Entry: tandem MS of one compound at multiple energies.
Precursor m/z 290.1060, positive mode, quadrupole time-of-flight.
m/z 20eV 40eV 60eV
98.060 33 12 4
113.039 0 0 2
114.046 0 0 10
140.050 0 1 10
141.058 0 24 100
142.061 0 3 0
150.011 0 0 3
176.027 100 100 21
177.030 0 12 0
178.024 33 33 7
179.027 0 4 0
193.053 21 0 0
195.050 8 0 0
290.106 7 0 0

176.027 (C10H7ClN+) dominates at low energy and 141.058 (C10H7N+) at high energy.
1. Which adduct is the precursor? [M+H]+
2. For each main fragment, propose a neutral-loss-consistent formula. 193.053 C10H10ClN2+; 176.027 C10H7ClN+; 141.058 C10H7N+; 98.060 C5H8NO+
3. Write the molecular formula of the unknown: C15H16ClN3O
4. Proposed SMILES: CN1CC(NCc2ccc(Cl)c3cccnc23)CC1=O
5. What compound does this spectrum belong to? 4-{[(5-chloroquinolin-8-yl)methyl]amino}-1-methylpyrrolidin-2-one
